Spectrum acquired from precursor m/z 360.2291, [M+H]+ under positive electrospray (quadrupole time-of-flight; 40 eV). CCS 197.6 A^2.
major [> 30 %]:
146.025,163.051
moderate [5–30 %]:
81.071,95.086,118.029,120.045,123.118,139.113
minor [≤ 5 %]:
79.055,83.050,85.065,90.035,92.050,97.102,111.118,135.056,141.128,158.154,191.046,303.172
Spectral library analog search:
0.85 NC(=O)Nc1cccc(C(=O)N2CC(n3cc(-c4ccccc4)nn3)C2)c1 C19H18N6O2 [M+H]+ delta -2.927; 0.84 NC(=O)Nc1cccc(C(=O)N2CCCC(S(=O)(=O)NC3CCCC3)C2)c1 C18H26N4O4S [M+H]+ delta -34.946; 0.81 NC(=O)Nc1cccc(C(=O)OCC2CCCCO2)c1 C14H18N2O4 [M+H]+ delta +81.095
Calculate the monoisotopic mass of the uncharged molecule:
359.2209
Empirical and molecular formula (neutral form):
C20H29N3O3
Major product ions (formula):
163.051 C8H7N2O2+; 146.025 C8H4NO2+; 139.113 C9H15O+; 123.118 C9H15+; 120.045 C7H6NO+; 118.029 C7H4NO+; 95.086 C7H11+; 81.071 C6H9+
m/z 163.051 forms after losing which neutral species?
C12H23NO
Unsaturation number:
8
Structure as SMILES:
CC(C)CC1CC(NC(=O)Nc2cccc(C(=O)NC3CC3)c2)CCO1
